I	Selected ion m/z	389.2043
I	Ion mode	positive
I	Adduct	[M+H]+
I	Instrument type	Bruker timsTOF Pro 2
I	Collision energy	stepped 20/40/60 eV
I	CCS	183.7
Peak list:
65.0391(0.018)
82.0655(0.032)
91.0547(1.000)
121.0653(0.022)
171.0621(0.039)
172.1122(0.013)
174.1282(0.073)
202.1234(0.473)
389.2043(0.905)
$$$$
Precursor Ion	C22H27F2N2O2+
Formula	C22H26F2N2O2
Rdbe	10
Groups	amide, tertiary amine, benzene ring, piperidine
Smiles	O=C(NCCc1ccc(OC(F)F)cc1)C1CCN(Cc2ccccc2)CC1
